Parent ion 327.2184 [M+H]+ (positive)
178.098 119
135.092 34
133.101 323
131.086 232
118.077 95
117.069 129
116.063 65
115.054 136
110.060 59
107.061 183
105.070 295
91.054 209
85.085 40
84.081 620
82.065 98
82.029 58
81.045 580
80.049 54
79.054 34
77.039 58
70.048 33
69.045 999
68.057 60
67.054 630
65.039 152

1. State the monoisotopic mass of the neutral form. 326.2107
2. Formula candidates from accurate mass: C19H26N4O (+1.4 ppm), C9H24F2N10O (+2.6 ppm), C19H34S2 (+2.9 ppm), C13H28F2N4O3 (-5.6 ppm); 21 CHNOPSFCl formulas within 10 ppm
3. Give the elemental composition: C19H26N4O
4. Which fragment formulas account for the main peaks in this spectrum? 84.081 C5H10N+; 69.045 C3H5N2+; 67.054 C5H7+
5. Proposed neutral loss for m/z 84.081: C14H17N3O
6. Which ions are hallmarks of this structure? 91.054 = benzyl/tropylium; 84.081 = tetrahydropyridinium (piperidine type)
7. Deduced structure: Cc1cccc(C)c1CCNC(=O)N1CCC(n2cccn2)CC1
8. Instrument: Bruker timsTOF Pro 2
9. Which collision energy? 60 eV
10. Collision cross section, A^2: 171.3
